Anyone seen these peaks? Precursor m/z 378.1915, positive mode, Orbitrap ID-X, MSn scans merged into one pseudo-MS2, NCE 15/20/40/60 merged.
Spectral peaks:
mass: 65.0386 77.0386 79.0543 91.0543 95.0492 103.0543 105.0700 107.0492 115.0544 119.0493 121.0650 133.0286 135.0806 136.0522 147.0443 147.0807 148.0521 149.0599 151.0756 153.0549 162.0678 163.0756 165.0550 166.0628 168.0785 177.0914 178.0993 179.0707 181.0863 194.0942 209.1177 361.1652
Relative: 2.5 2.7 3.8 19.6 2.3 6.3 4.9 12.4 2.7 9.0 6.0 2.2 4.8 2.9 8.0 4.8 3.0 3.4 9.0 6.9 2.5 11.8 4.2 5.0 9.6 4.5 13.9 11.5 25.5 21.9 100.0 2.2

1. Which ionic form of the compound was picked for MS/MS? [M+NH4]+
2. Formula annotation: C20H24O6
3. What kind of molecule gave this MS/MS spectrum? Benzenoids > Benzene and substituted derivatives > Phenylpropanes
4. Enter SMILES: COc1cc(C=O)ccc1OC(C)Cc1cc(OC)c(OC)c(OC)c1
